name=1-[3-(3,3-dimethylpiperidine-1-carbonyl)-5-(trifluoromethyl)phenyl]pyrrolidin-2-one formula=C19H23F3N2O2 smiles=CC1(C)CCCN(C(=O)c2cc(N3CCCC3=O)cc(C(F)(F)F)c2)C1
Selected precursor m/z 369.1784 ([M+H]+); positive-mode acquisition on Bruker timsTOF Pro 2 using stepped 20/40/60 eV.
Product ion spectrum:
```text
1) 172.038:3
2) 180.063:2
3) 200.033:3 <C9H5F3NO+>
4) 200.069:3 <C10H9F3N+>
5) 228.064:28 <C11H9F3NO+>
6) 256.060:70 <C12H9F3NO2+>
7) 369.180:100 <C19H24F3N2O2+>
```
Ion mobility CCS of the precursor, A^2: 187.9
